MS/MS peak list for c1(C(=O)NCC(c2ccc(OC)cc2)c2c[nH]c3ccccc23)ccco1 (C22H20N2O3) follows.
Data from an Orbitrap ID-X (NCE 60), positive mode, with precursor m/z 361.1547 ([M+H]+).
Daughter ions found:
80.0491 / 27 (C5H6N+), 95.0123 / 999 (C5H3O2+), 108.0440 / 32 (C6H6NO+)
133.0644 / 30 (C9H9O+), 135.0436 / 218, 158.0595 / 25 (C10H8NO+)
158.0723 / 91, 176.0703 / 28 (C10H10NO2+)
